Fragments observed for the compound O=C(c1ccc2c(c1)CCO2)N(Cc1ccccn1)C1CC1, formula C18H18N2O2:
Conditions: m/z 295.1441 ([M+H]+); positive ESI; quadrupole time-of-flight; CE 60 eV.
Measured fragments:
65.0395   4.7% = C5H5+ | 91.0550   100.0% = C7H7+ | 119.0497   45.6% = C8H7O+ | 147.0446   78.3% = C9H7O2+
CCS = 169.9
